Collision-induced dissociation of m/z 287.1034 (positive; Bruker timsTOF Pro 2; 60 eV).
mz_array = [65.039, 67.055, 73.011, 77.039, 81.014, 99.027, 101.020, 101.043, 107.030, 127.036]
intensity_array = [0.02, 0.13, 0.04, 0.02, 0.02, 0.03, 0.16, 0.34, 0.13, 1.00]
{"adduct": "[M+H]+", "formula": "C13H16F2N2OS", "precursor_ion": "C13H17F2N2OS+", "rdbe": "6", "smiles": "O=C(NCc1cc(F)ccc1F)NC1CCSCC1"}
